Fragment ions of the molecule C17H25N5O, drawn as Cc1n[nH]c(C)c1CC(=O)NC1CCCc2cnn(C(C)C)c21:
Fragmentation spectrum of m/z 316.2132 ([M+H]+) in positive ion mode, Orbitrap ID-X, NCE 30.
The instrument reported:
**> 30 %** 121.0760 [C7H9N2+] / 154.0974 [C7H12N3O+]
**5–30 %** 163.1229 [C10H15N2+] / 316.2131 [C17H26N5O+]
**≤ 5 %** 109.0759 [C6H9N2+] / 274.1664 [C14H20N5O+]
